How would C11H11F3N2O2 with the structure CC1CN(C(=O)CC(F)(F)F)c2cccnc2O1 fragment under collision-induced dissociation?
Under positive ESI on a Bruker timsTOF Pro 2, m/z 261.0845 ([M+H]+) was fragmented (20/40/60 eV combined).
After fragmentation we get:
# > 30 %
110.048 151.087 261.085 [C11H12F3N2O2+]
# 5–30 %
81.045 [C4H5N2+] 82.053 [C4H6N2+] 95.037 111.006 [C3H2F3O+]
# ≤ 5 %
67.042 [C4H5N+] 78.034 [C5H4N+] 83.010 [C2H2F3+] 91.000 [C3HF2O+] 93.046 106.066 123.092 133.077
CCS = 149.2
